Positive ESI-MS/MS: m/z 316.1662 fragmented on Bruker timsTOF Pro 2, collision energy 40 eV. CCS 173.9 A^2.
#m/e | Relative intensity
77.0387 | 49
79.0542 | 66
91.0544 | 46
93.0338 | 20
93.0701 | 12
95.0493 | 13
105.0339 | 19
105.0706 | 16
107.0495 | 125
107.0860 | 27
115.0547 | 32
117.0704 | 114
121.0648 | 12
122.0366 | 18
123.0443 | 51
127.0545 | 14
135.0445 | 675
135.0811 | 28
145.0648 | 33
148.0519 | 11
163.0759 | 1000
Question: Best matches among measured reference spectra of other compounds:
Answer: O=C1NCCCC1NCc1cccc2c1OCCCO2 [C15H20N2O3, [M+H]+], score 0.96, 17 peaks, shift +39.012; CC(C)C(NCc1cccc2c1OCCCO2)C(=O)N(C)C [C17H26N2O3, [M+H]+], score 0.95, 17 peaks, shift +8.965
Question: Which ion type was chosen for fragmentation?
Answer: [M+H]+
Question: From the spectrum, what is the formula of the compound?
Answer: C17H21N3O3
Question: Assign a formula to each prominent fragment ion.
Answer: 163.0759 C10H11O2+; 135.0445 C8H7O2+; 123.0443 C7H7O2+; 117.0704 C9H9+; 107.0495 C7H7O+; 91.0544 C7H7+; 79.0542 C6H7+; 77.0387 C6H5+
Question: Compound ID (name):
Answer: (1R,2R,3S)-3-{[(3,4-dihydro-2H-1,5-benzodioxepin-6-yl)methyl]amino}-2-(1H-pyrazol-1-yl)cyclobutan-1-ol
Question: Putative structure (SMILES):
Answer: OC1CC(NCc2cccc3c2OCCCO3)C1n1cccn1
